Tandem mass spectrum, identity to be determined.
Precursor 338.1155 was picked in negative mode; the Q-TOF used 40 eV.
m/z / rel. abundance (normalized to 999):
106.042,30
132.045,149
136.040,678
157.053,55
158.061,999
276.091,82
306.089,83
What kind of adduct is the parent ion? [M-H]-. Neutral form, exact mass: 339.1219. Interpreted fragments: 306.089 C17H12N3O3-; 276.091 C17H12N2O2-; 158.061 C10H8NO-; 157.053 C10H7NO-; 136.040 C7H6NO2-; 132.045 C8H6NO-. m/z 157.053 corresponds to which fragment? C10H7NO-. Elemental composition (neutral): C18H17N3O4. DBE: 12. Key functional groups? amide; lactam; nitro; benzene ring. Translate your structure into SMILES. Cc1cc([N+](=O)[O-])ccc1C(=O)NC(C)c1ccc2c(c1)CC(=O)N2.
